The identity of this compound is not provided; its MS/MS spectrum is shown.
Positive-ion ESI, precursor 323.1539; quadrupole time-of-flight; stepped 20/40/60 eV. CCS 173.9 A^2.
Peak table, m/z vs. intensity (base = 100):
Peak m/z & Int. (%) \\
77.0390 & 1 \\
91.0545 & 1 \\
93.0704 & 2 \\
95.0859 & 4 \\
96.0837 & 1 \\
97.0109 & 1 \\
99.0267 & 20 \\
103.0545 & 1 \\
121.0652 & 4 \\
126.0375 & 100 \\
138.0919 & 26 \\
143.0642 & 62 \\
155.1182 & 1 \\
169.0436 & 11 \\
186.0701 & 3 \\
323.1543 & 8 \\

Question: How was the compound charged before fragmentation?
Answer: [M+H]+
Question: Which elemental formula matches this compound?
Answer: C15H22N4O2S
Question: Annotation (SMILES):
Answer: CCc1cnc(CNC(=O)NC23CCCCC2NC(=O)C3)s1
